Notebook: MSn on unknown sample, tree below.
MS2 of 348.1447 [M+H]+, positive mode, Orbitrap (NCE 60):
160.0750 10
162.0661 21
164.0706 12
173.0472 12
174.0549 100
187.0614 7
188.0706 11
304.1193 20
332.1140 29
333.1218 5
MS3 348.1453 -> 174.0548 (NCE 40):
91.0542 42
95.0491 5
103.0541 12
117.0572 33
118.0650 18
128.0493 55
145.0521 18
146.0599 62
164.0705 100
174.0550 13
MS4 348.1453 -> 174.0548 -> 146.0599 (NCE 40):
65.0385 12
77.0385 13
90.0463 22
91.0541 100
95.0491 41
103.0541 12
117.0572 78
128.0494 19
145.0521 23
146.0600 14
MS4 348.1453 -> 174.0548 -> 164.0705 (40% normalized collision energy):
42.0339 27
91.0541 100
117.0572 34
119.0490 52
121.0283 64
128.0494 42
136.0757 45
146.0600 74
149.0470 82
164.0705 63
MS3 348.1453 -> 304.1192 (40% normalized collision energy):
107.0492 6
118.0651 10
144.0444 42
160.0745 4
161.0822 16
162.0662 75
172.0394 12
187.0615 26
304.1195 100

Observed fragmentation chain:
C19H18N5O2+ -(C9H10N4)-> C10H8NO2+ -(CO)-> C9H8NO+
C19H18N5O2+ -(C2H4O)-> C17H14N5O+
{"formula": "C19H17N5O2", "smiles": "CC1(C)C(=O)Nc2ccc(C(=O)Nc3ccc(-n4cnnc4)cc3)cc21"}
